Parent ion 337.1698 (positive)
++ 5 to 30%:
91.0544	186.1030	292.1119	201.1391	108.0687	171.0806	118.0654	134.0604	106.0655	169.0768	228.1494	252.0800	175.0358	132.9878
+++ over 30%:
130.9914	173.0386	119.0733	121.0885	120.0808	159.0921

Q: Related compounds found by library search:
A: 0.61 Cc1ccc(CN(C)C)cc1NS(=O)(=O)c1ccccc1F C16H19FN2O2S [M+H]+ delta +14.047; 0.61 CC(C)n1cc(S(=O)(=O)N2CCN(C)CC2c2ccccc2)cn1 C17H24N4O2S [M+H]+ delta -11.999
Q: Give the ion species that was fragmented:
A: [M+H]+
Q: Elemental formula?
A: C16H24N4O2S
Q: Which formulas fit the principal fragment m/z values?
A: 130.9914 C3H3N2O2S+; 121.0885 C8H11N+; 120.0808 C8H10N+; 119.0733 C8H9N+; 91.0544 C7H7+
Q: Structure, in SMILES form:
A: Cc1ccc(CN(C)C)cc1NS(=O)(=O)c1cnn(C(C)C)c1
Q: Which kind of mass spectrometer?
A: Bruker timsTOF Pro 2
Q: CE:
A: 40 eV
Q: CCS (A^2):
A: 182.6
